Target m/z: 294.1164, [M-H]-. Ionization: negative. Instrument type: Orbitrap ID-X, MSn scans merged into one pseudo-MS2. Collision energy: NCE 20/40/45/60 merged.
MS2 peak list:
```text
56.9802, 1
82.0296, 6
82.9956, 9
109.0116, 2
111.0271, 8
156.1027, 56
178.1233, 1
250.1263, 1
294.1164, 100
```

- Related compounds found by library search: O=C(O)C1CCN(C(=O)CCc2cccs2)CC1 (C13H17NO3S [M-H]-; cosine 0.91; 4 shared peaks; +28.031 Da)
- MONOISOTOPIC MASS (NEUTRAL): 295.1242
- Anyone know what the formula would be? C15H21NO3S
- Major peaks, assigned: 156.1027 C8H14NO2-; 111.0271 C6H7S-; 82.9956 C4H3S-; 82.0296 C4H4NO-
- Give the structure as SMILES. O=C(O)CCC1CCN(C(=O)CCc2cccs2)CC1
